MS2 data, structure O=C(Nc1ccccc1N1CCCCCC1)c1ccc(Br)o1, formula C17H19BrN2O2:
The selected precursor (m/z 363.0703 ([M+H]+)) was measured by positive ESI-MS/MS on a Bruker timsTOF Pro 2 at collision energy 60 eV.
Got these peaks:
big peaks: [119.0612 [C7H7N2+] 157.0770 [C10H9N2+] 172.9238 [C5H2BrO2+]]
mid-size peaks: [116.9341 [C3H2Br+] 130.0662 [C9H8N+] 145.0773 [C9H9N2+]]
